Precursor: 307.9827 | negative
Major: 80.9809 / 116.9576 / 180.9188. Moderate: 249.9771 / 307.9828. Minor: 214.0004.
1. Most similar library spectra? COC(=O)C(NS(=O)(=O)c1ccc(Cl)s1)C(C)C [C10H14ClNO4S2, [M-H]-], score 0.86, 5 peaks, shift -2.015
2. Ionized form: [M-H]-
3. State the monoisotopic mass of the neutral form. 308.9896
4. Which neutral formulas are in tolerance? C10H12ClNO4S2 (+1.1 ppm), C9H10ClFN3O2PS (-1.3 ppm), C13H5F2NO4S (-2.5 ppm), C13H6Cl2FN3O (+9.0 ppm), C6H14Cl2N3O3PS (+9.5 ppm); 66 CHNOPSFCl formulas within 10 ppm
5. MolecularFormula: C10H12ClNO4S2
6. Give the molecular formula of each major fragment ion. 249.9771 C8H9ClNO2S2-, 214.0004 C8H8NO2S2-, 180.9188 C4H2ClO2S2-, 116.9576 C4H2ClS-, 80.9809 C4HS-
7. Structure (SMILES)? O=C(O)CN(CC1CC1)S(=O)(=O)c1ccc(Cl)s1
8. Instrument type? Bruker timsTOF Pro 2
9. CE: stepped 20/40/60 eV
10. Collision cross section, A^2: 164.2
